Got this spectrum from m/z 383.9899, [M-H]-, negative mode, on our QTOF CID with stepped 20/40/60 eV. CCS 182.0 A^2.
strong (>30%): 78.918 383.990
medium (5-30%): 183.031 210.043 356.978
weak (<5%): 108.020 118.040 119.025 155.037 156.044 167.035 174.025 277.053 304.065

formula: C16H9BrFN5O
smiles: Fc1ccc(C(=O)Nc2cnn(-c3ncccc3C#N)c2)c(Br)c1
